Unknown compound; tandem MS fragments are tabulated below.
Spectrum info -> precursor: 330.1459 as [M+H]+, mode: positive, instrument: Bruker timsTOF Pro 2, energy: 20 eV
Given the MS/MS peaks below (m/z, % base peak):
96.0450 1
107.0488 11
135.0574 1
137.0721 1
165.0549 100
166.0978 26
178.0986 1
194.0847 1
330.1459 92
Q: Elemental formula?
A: C17H19N3O4
Q: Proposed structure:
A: c1cc(OCC(=O)O)ccc1CN(C)C(=O)c1cnc(C)nc1C
Q: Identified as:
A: 2-(4-{[1-(2,4-dimethylpyrimidin-5-yl)-N-methylformamido]methyl}phenoxy)acetic acid
